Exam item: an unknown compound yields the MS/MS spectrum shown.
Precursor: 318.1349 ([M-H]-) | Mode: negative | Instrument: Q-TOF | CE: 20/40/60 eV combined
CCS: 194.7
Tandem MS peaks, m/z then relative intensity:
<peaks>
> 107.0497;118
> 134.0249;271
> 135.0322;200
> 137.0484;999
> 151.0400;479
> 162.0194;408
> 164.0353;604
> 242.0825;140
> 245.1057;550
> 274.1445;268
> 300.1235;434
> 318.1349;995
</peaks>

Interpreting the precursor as [M-H]- gives M = 318.1349 + 1.0073, i.e. 319.1422 Da.
Accurate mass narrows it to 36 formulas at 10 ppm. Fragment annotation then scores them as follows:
C17H21NO5 +0.6 ppm, 100%
C15H23F2NO2S +1.3 ppm, 100%
C10H21N7O3S -1.5 ppm, 91%
C11H22N5O4P +3.9 ppm, 91%
C10H18FN7O4 +5.5 ppm, 91%
Parsimony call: C17H21NO5 (+0.6 ppm, RDBE 8) beats C15H23F2NO2S, which covers the fragments equally but needs more heteroatom kinds.
Assign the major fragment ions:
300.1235 C17H18NO4-, loss of water (H2O)
245.1057 C14H15NO3-, loss of C3H5O2
164.0353 C8H6NO3-, loss of C9H14O2
151.0400 C8H7O3-, loss of C9H13NO2
137.0484 C7H7NO2-, loss of C10H13O3
Fragment-to-structure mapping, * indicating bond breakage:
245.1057 *Oc1ccc(NC(=O)C2CC=CCC2*)cc1CO
164.0353 *Oc1ccc(NC(*)=O)cc1CO
151.0400 *C(=O)C1CC=CCC1C(=O)O
137.0484 *Nc1ccc(O*)c(CO)c1
With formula C17H21NO5, the structure that explains the spectrum is CCOc1ccc(NC(=O)C2CC=CCC2C(=O)O)cc1CO.
Isomeric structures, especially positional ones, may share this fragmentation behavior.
